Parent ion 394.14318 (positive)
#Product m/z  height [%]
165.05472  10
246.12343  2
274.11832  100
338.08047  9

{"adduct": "[M+H]+", "formula": "C18H23N3O5S", "fragments": "338.08047 C14H16N3O5S+; 274.11832 C14H16N3O3+; 165.05472 C9H9O3+", "neutral_losses": "C4H8 (butene) to 338.08047", "groups": "amide, sulfone, methoxy, benzene ring, pyrazole", "smiles": "COc1cccc(C(=O)Nc2c3c(nn2C(C)(C)C)CS(=O)(=O)C3)c1OC", "instrument": "Orbitrap ID-X", "collision_energy": "NCE 20%"}
